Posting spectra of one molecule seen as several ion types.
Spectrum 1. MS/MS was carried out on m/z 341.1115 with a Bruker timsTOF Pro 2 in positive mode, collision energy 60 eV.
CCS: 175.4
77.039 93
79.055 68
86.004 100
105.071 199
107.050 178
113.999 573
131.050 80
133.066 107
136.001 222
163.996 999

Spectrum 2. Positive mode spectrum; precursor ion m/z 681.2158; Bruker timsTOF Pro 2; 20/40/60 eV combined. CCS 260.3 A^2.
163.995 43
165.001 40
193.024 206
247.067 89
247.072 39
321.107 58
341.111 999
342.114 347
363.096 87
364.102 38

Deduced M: 340.1042 from 341.1115 as [M+H]+; 340.1043 from 681.2158 as [2M+H]+.
Molecular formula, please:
C16H15F3N2O3
Fragmentation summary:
from the [M+H]+ precursor, 163.996 C5HF3NO2+, 136.001 C4HF3NO+, 131.050 C9H7O+, 79.055 C6H7+, 77.039 C6H5+
Translate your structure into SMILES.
O=C(c1ncoc1C(F)(F)F)N1CCC(c2ccc(O)cc2)CC1
